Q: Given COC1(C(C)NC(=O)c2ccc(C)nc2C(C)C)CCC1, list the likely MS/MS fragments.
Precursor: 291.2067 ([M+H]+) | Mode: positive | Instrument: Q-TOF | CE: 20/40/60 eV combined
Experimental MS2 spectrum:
[106.0659 4] <C7H8N+>
[107.0735 3] <C7H9N+>
[119.0741 2] <C8H9N+>
[120.0819 7] <C8H10N+>
[132.0820 2] <C9H10N+>
[134.0975 10] <C9H12N+>
[144.0819 15] <C10H10N+>
[162.0924 48] <C10H12NO+>
[179.1189 5] <C10H15N2O+>
[259.1812 3] <C16H23N2O+>
[263.1763 2] <C15H23N2O2+>
[291.2076 100] <C17H27N2O2+>
